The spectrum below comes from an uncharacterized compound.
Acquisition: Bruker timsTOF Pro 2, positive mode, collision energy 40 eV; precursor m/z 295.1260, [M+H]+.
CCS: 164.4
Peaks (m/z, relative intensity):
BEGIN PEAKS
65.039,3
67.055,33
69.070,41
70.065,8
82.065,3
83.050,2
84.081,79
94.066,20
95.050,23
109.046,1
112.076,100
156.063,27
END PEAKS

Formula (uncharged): C15H16F2N2O2
Which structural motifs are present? amide; lactam; benzene ring; aryl fluoride
Canonical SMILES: O=C1CCCCC(C(=O)N2CCc3c(F)ccc(F)c32)N1
Name: 7-(4,7-difluoro-2,3-dihydro-1H-indole-1-carbonyl)azepan-2-one
